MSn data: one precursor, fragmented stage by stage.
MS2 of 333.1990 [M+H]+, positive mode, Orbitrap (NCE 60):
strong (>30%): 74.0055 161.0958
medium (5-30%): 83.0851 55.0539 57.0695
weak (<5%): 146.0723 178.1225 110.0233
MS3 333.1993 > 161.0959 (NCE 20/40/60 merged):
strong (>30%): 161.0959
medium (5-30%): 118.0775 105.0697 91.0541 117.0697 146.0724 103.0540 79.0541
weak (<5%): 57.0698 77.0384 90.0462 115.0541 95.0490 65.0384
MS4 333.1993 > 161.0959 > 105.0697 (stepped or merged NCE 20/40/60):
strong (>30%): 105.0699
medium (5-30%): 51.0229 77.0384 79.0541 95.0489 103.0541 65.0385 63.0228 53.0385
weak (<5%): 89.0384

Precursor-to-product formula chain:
C19H29N2OS+ -(C8H16N2S)-> C11H13O+ -(C3H4O)-> C8H9+
Chemical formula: C19H28N2OS. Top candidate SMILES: CN(C(=S)NC(=O)c1ccc(C(C)(C)C)cc1)C1CCCCC1. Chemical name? 4-tert-butyl-N-[cyclohexyl(methyl)carbamothioyl]benzamide.
